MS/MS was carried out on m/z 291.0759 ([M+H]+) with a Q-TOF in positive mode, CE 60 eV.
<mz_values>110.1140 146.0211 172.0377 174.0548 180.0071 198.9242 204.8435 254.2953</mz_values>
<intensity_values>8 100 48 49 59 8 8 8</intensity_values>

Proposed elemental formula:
C12H13F3N2OS
Q: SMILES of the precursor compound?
CC(Sc1ccc(C(F)(F)F)cn1)C(=O)NC1CC1
